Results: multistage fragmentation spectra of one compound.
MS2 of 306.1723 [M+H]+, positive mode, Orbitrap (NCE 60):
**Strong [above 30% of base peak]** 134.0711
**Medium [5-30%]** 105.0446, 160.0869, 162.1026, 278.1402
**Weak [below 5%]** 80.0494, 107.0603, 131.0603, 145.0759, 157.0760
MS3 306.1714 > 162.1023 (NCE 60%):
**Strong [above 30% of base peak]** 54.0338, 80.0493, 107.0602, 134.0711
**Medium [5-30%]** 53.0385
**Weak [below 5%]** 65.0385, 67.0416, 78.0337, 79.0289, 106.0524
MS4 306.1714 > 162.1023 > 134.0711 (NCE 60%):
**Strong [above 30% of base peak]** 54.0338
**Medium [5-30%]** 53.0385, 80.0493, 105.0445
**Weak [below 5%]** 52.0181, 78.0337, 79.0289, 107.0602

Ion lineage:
C18H20N5+ -(C9H8N2)-> C9H12N3+ -(C2H4)-> C7H8N3+
Formula: C18H19N5
Smiles: c1ccc2c(c1)ncn2C1CN(c2cc(C3CCC3)ncn2)C1
